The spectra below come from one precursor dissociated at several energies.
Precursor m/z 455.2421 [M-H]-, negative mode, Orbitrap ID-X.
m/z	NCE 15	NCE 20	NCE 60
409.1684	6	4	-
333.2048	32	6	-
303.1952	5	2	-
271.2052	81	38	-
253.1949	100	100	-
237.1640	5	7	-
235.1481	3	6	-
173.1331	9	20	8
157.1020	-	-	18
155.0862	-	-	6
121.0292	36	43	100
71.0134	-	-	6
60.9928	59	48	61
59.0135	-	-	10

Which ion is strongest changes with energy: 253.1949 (C19H25-) at the low end, 121.0292 (C7H5O2-) at the high end.
Can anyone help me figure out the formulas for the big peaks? 333.2048 C20H29O4-; 271.2052 C19H27O-; 253.1949 C19H25-; 173.1331 C13H17-; 157.1020 C12H13-; 121.0292 C7H5O2-. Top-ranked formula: C27H36O6. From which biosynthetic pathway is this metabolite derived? Terpenoids > Diterpenoids. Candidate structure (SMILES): C=C1C(O)C(OC(=O)c2ccccc2)C2C(C)(C(=O)O)CCCC2(C)C1CCC(C)=CCO.
